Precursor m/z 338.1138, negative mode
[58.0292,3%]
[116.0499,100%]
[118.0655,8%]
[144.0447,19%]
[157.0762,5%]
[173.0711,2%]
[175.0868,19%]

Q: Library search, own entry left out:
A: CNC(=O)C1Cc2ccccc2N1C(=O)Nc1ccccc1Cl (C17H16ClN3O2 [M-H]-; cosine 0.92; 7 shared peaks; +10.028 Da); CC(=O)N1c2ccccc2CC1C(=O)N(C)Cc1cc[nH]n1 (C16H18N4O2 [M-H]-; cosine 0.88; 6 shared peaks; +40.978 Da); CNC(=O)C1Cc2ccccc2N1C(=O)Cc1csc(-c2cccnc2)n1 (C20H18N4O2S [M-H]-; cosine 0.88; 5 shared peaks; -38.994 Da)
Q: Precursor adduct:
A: [M-H]-
Q: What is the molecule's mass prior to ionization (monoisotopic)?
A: 339.1219
Q: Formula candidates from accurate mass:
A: C12H18N7O3P (+0.6 ppm), C15H21ClF3NO2 (-0.6 ppm), C11H14FN9O3 (+2.1 ppm), C18H17N3O4 (-2.4 ppm), C18H23ClFNS (-3.8 ppm); 32 CHNOPSFCl formulas within 5 ppm
Q: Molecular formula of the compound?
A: C18H17N3O4
Q: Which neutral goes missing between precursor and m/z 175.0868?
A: C8H5NO3
Q: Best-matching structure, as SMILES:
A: CNC(=O)C1Cc2ccccc2N1C(=O)Nc1ccc2c(c1)OCO2
Q: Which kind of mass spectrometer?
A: Orbitrap ID-X
Q: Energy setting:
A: NCE 60
